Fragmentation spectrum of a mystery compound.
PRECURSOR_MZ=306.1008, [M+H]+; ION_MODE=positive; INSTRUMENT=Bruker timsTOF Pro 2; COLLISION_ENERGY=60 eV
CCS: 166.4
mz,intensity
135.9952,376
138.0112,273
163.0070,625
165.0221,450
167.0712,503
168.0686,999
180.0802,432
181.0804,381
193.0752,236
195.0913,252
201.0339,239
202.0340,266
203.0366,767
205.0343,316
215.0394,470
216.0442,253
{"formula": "C15H16ClN3O2", "smiles": "N#Cc1ccc(Cl)cc1N1CC2COCCC2(C(N)=O)C1", "name": "(3aR,7aR)-2-(5-chloro-2-cyanophenyl)-octahydropyrano[3,4-c]pyrrole-7a-carboxamide"}
